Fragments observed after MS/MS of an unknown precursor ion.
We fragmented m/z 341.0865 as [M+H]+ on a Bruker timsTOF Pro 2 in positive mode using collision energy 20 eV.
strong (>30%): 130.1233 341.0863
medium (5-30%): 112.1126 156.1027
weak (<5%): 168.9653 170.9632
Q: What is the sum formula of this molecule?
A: C15H21BrN2O2
Q: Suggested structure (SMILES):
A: CC1(CO)CCN(C(=O)NCc2ccc(Br)cc2)CC1
